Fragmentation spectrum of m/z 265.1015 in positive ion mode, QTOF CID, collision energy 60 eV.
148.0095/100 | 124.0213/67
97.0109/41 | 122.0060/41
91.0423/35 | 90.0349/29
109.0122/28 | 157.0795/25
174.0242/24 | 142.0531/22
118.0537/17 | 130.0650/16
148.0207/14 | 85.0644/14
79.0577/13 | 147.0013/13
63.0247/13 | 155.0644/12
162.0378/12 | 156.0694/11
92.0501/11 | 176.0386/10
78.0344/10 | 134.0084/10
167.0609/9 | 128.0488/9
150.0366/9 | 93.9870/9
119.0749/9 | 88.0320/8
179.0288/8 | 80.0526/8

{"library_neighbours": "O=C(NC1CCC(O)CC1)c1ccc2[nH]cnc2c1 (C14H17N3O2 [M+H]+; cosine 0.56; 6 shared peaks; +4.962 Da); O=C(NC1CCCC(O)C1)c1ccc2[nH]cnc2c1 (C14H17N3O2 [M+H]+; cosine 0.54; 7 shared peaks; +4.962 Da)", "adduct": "[M+H]+", "formula": "C13H16N2O2S", "precursor_ion": "C13H17N2O2S+", "fragments": "174.0242 C9H6N2S+; 148.0095 C7H4N2S+; 124.0213 C6H6NS+; 122.0060 C6H4NS+; 109.0122 C6H5S+", "groups": "amide; methoxy; nitrile; thiophene", "smiles": "CCc1cc(C#N)c(NC(=O)C(OC)C2CC2)s1"}
